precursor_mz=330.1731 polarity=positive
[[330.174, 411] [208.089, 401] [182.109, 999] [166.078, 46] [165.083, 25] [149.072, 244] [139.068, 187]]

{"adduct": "[M+H]+", "formula": "C17H20FN5O", "groups": "urea, pyridine, piperazine, aryl fluoride", "smiles": "Cc1cnccc1CNC(=O)N1CCN(c2ncccc2F)CC1", "instrument": "Bruker timsTOF Pro 2", "collision_energy": "20 eV", "ccs": "186.0"}
